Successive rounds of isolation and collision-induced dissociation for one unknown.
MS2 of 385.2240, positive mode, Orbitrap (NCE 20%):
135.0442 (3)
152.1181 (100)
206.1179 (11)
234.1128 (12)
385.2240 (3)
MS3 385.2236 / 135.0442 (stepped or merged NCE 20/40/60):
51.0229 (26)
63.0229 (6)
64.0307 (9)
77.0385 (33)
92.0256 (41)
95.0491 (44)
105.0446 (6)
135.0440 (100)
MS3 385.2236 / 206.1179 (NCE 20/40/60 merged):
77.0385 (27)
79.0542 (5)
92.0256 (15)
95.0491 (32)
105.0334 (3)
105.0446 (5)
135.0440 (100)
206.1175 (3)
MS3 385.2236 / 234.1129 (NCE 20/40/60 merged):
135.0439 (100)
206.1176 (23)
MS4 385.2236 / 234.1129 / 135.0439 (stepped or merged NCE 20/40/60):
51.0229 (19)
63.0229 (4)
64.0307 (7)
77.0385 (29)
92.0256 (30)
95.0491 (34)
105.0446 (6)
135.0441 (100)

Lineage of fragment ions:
C21H29N4O3+, minus C13H22N4O gives C8H7O2+
C21H29N4O3+, minus C9H13N3O gives C12H16NO2+
C21H29N4O3+, minus C8H13N3 gives C13H16NO3+, minus C5H9NO gives C8H7O2+
Name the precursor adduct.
[M+H]+
Predicted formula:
C21H28N4O3
Structure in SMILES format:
COc1ccccc1C(=O)NC(C(=O)N1CCC(c2nccn2C)C1)C(C)C
